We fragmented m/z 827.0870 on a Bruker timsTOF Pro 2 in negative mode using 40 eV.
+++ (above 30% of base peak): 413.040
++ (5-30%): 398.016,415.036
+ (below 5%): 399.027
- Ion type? [2M-H]-
- What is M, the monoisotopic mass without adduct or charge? 414.0475
- Molecular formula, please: C17H19ClN2O4S2
- Formula, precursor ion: C34H37Cl2N4O8S4-
- Hydrogen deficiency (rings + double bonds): 9
